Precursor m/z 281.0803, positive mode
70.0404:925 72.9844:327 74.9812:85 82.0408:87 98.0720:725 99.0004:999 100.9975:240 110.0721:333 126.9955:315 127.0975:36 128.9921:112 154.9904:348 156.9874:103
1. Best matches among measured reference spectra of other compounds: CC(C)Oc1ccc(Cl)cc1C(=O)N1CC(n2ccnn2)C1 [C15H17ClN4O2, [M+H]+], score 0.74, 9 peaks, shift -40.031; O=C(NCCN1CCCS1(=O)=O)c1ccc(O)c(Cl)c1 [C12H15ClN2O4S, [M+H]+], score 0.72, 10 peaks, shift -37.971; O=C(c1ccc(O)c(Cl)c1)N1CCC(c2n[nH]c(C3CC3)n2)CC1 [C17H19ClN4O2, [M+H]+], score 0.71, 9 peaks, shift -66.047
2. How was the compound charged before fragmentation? [M+H]+
3. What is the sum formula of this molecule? C12H13ClN4O2
4. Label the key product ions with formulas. 154.9904 C7H4ClO2+, 110.0721 C5H8N3+, 99.0004 C5H4Cl+, 98.0720 C4H8N3+, 70.0404 C2H4N3+
5. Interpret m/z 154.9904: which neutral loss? C5H10N4
6. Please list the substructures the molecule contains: amide, phenol, benzene ring, aryl chloride
7. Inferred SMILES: CCn1cnnc1CNC(=O)c1cc(Cl)ccc1O
8. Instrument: Bruker timsTOF Pro 2
9. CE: 60 eV
10. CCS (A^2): 165.2
